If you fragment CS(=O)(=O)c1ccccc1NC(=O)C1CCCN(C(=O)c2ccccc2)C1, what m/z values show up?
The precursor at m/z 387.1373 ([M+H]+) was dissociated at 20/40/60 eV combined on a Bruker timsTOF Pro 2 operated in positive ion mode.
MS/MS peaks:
1) mz:77.039, I:0.23, annotation:C6H5+
2) mz:105.034, I:1.00, annotation:C7H5O+
3) mz:188.107, I:0.13, annotation:C12H14NO+
4) mz:216.103, I:0.67, annotation:C13H14NO2+
5) mz:387.138, I:0.09, annotation:C20H23N2O4S+
